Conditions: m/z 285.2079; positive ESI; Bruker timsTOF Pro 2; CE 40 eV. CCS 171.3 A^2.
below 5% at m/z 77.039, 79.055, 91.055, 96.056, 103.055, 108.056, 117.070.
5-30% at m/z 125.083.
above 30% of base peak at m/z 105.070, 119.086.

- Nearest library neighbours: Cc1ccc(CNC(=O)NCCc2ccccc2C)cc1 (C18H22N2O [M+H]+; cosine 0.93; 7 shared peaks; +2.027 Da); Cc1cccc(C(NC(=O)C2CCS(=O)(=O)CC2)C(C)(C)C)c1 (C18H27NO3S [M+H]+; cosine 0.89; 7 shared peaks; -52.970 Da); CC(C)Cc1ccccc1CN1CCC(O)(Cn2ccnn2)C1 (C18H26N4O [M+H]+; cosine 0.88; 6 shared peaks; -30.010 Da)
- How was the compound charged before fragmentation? [M+H]+
- Possible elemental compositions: C17H24N4 (+1.9 ppm), C7H22F2N10 (+3.3 ppm), C16H29ClN2 (-4.6 ppm), C11H26F2N4O2 (-6.2 ppm), C16H28O4 (+6.6 ppm); 6 CHNOPSFCl formulas within 10 ppm
- what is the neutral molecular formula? C17H24N4
- Assign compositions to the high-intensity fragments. 125.083 C5H9N4+; 119.086 C9H11+; 117.070 C9H9+; 105.070 C8H9+; 103.055 C8H7+; 91.055 C7H7+; 79.055 C6H7+; 77.039 C6H5+
- Moieties: secondary amine; benzene ring; pyrimidine
- Structural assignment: Cc1ccccc1C(NCc1nccc(N)n1)C(C)(C)C
